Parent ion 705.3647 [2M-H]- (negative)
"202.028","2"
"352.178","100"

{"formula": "C19H23N5O2", "fragments": "352.178 C19H22N5O2-", "instrument": "Bruker timsTOF Pro 2", "collision_energy": "20 eV", "ccs": "257.7"}
